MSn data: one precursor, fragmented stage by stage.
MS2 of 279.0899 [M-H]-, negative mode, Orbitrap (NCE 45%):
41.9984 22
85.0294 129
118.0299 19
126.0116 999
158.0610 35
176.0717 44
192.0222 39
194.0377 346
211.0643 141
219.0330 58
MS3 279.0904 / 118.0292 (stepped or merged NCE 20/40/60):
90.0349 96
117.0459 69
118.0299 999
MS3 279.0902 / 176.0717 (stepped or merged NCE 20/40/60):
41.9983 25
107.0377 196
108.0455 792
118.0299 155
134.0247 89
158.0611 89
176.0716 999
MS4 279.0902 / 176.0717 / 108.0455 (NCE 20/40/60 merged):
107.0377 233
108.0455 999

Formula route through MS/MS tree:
C14H16ClN2O2-, minus C7H12ClNO gives C7H4NO-
{"formula": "C14H17ClN2O2", "smiles": "CC(C)NC(=O)c1ccc(Cl)cc1NC(=O)C1CC1", "name": "4-chloro-2-cyclopropaneamido-N-(propan-2-yl)benzamide"}
